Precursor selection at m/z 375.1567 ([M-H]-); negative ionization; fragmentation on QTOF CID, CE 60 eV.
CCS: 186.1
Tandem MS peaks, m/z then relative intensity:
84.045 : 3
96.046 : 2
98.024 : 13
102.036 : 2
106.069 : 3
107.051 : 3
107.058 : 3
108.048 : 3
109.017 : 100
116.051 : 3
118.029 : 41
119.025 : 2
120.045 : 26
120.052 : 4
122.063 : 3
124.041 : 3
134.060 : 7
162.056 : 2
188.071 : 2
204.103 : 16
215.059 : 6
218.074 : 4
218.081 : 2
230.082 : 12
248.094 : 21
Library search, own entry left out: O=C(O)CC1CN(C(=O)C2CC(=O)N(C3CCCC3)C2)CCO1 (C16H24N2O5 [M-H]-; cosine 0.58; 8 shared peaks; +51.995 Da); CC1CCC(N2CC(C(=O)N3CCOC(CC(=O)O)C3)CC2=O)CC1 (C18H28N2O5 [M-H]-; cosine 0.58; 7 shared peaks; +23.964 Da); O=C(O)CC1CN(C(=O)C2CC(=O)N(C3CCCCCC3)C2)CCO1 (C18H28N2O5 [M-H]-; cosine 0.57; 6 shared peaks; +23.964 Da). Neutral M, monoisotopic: 376.1634. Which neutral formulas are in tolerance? C12H30ClN4O5P (-0.7 ppm), C19H24N2O6 (+1.4 ppm), C20H25FN2O2S (+5.0 ppm), C17H21FN6O3 (-5.2 ppm), C21H26FO3P (+9.6 ppm); 97 CHNOPSFCl formulas within 10 ppm. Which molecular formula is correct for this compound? C19H24N2O6. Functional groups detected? carboxylic acid, amide, lactam, methoxy, benzene ring, morpholine. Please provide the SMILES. COc1ccc(CN2CC(C(=O)N3CCOC(CC(=O)O)C3)CC2=O)cc1.
